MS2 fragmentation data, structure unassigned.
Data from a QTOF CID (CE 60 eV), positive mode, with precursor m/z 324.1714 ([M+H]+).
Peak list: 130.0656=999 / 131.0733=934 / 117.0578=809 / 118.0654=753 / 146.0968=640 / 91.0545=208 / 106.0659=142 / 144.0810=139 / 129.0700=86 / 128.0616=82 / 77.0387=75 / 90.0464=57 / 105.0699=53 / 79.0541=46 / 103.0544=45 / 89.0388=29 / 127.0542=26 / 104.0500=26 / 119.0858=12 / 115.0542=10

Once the [M+H]+ adduct is accounted for, M = 324.1714 - 1.0073 = 323.1641 Da.
28 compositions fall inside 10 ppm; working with C19H21N3O2 (+2.3 ppm; RDBE 11).
Sub-formulas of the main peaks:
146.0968 C10H12N+, loss of C9H10N2O2
144.0810 C10H10N+, loss of C9H12N2O2
131.0733 C9H9N+, loss of C10H13N2O2
130.0656 C9H8N+, loss of C10H14N2O2
129.0700 C10H9+, loss of C9H13N3O2
118.0654 C8H8N+, loss of C11H14N2O2
117.0578 C8H7N+, loss of C11H15N2O2
106.0659 C7H8N+, loss of C12H14N2O2
91.0545 C7H7+, loss of C12H15N3O2; benzyl/tropylium
Bond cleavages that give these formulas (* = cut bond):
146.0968 *CN1c2ccccc2CC1C
144.0810 *CN1c2ccccc2CC1C
131.0733 *N1c2ccccc2CC1C
130.0656 *N1c2ccccc2CC1C
The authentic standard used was N-methyl-3-[2-(2-methyl-2,3-dihydro-1H-indol-1-yl)acetamido]benzamide, C19H21N3O2, SMILES c1cccc2c1N(CC(=O)Nc1cccc(C(=O)NC)c1)C(C)C2.
